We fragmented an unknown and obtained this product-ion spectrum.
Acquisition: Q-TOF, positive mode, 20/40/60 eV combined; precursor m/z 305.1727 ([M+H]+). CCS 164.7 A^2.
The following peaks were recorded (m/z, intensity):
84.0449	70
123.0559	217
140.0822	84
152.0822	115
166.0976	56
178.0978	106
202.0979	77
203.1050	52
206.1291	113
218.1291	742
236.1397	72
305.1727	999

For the [M+H]+ case the neutral comes to 305.1727 - 1.0073 = 304.1654 Da.
Got 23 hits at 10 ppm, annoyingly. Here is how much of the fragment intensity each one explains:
C14H20N6O2 +2.1 ppm, 100%
C9H21ClN10 +4.9 ppm, 97%
C18H24O4 -6.7 ppm, 83%
C9H18F2N10 -9.8 ppm, 93%
Best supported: C14H20N6O2, mass error +2.1 ppm, RDBE 8.
Fragment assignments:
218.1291 C12H16N3O+, loss of C2H5N3O
206.1291 C11H16N3O+, loss of C3H5N3O
202.0979 C11H12N3O+, loss of C3H9N3O
178.0978 C9H12N3O+, loss of C5H9N3O
152.0822 C7H10N3O+, loss of C7H11N3O
140.0822 C6H10N3O+, loss of C8H11N3O
123.0559 C6H7N2O+, loss of C8H14N4O
Output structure COc1cc(C)nc(N2CCCC(O)(Cn3ccnn3)C2)n1, formula C14H20N6O2.
Isomers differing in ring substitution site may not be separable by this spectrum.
